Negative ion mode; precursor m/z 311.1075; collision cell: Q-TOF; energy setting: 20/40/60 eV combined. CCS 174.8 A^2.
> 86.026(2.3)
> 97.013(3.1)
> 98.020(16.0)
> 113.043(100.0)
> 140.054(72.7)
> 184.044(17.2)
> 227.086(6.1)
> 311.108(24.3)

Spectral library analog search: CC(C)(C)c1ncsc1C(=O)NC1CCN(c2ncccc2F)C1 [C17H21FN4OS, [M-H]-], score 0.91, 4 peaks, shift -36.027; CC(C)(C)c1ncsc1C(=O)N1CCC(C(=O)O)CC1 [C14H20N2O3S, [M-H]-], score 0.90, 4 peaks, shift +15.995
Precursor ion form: [M-H]-
What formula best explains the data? C14H20N2O4S
Predicted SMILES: CC(C)(C)c1ncsc1C(=O)N1CCOC(CC(=O)O)C1
